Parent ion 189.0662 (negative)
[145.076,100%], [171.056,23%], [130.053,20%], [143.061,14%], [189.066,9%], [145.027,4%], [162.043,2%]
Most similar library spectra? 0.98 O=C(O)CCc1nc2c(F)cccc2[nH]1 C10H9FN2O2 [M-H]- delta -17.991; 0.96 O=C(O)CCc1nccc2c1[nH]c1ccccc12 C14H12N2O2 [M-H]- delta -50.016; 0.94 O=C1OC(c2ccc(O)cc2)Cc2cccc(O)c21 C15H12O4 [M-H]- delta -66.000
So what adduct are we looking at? [M-H]-
Calc. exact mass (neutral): 190.0742
Which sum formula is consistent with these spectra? C10H10N2O2
Fragmentation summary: 171.056 C10H7N2O-, 145.076 C9H9N2-, 143.061 C9H7N2-, 130.053 C8H6N2-
Compound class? Organoheterocyclic compounds / Benzimidazoles
Notes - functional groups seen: carboxylic acid; benzene ring; imidazole
Structure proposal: O=C(O)CCc1nc2ccccc2[nH]1
Can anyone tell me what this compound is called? Procodazole
MS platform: Orbitrap ID-X
Collision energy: NCE 30%
